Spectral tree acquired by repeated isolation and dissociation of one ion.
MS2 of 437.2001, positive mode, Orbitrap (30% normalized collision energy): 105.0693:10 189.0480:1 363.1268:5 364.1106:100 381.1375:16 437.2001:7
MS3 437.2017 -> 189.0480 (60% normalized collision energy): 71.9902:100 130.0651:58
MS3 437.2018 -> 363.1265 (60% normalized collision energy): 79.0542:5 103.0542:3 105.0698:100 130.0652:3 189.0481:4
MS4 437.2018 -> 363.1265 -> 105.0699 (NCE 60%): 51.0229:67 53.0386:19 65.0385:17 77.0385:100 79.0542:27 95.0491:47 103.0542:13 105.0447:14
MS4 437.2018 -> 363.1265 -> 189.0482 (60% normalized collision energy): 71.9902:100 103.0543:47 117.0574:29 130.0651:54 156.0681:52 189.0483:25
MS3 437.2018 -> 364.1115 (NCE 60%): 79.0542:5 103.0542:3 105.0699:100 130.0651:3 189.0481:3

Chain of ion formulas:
C24H29N4O2S+ -(C14H20N2O2)-> C10H9N2S+
C24H29N4O2S+ -(C4H10O)-> C20H19N4OS+ -(C12H10N4OS)-> C8H9+
C24H29N4O2S+ -(C4H10O)-> C20H19N4OS+ -(C10H10N2O)-> C10H9N2S+
C24H29N4O2S+ -(C4H11N)-> C20H18N3O2S+
{"adduct": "[M+H]+", "formula": "C24H28N4O2S", "smiles": "Cc1ccc(CNC(=O)c2ccc(-n3ccnc3SCC(=O)NC(C)(C)C)cc2)cc1"}
